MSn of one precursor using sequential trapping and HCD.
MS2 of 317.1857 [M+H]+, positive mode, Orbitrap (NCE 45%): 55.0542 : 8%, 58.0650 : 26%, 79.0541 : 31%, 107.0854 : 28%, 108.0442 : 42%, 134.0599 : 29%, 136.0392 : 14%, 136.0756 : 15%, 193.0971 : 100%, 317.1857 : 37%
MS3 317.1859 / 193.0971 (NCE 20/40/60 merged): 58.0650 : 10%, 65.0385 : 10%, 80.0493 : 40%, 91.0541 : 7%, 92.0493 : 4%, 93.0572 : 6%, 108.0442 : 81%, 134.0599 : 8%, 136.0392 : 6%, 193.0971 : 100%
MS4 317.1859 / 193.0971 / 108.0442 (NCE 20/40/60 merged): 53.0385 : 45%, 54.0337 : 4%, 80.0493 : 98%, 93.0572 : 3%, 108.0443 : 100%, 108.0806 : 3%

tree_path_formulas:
C18H25N2O3+, minus C8H12O gives C10H13N2O2+, minus C4H7NO gives C6H6NO+
FORMULA	C18H24N2O3
SMILES	CN1CCOc2ccc(NC(=O)CCC3CCCC3)cc2C1=O
